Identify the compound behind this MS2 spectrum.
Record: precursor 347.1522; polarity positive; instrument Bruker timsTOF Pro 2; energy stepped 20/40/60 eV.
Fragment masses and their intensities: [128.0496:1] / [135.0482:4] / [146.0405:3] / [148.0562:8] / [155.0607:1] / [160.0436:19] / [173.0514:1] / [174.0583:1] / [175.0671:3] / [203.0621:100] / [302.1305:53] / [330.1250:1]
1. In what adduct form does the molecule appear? [M+H]+
2. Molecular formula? C17H19FN4O3
3. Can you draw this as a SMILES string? COC1CC(C(N)=O)N(C(=O)c2ccn(-c3ccc(F)cc3C)n2)C1
